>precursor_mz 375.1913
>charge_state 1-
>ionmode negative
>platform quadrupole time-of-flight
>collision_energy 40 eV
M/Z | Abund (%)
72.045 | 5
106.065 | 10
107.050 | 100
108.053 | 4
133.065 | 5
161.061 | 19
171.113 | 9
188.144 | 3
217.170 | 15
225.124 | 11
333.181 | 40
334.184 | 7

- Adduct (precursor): [M-H]-
- Monoisotopic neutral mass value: 376.1998
- Give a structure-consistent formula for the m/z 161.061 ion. C10H9O2-
- Neutral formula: C20H28N2O5
- Which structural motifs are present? carboxylic acid, amide, benzene ring
- Structure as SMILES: CC(=O)N(CC(=O)O)C1CCCN(C(=O)C(C)Oc2cccc(C)c2)CC1
